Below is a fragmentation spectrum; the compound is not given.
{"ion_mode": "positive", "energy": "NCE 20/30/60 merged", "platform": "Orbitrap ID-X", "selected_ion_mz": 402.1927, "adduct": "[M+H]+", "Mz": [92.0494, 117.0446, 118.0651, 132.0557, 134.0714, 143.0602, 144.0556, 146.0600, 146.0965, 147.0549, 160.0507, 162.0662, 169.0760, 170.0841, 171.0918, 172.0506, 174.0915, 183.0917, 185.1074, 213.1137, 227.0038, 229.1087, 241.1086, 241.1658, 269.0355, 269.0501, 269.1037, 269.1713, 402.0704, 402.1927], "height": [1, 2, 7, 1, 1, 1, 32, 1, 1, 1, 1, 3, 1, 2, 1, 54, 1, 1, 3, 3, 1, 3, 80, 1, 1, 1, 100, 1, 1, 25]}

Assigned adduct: [M+H]+. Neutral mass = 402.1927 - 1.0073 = 401.1854 Da.
43 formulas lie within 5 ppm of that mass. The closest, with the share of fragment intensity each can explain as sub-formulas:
C14H25FN9O2P +0.3 ppm, 73%
C23H23N5O2 +0.6 ppm, 99%
C17H29Cl2N7 -1.8 ppm, 84%
C20H24FN5O3 -2.2 ppm, 99%
Parsimony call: C23H23N5O2 (+0.6 ppm, RDBE 15) beats C20H24FN5O3, which covers the fragments equally but needs more heteroatom kinds.
Top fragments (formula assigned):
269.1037 C14H13N4O2+, loss of C9H11N
241.1086 C13H13N4O+, loss of C10H11NO
229.1087 C12H13N4O+, loss of C11H11NO
118.0651 C8H8N+, loss of C15H16N4O2
Pieces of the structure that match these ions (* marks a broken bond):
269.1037 *C(=O)Cn1c(=O)c2nnc(CCC)n2c2ccccc21
241.1086 *Cn1c(=O)c2nnc(CCC)n2c2ccccc21
229.1087 *n1c(=O)c2nnc(CCC)n2c2ccccc21
What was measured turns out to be CCCc1nnc2c(=O)n(CC(=O)N3CCCc4ccccc43)c3ccccc3n12, i.e. C23H23N5O2.
